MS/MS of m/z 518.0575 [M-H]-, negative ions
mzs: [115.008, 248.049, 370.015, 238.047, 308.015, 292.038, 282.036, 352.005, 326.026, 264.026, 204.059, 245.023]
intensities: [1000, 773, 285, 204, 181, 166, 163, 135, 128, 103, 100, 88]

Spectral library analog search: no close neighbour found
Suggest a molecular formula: C16H21N7O7S3
Best-matching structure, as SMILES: COC1(NC(=O)CSCC(N)C(=O)O)C(=O)N2C(C(=O)O)=C(CSc3nnnn3C)CSC21
Name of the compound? Cefminox
Which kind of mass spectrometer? Orbitrap ID-X
Collision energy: 15% (normalized)
